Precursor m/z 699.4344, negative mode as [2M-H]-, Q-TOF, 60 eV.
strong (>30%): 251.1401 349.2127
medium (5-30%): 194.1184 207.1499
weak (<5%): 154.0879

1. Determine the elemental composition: C19H30N2O4
2. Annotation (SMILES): CC(C)(C)CC(=O)N1CCCC1C(=O)N1CCC2(CC1)CC2C(=O)O
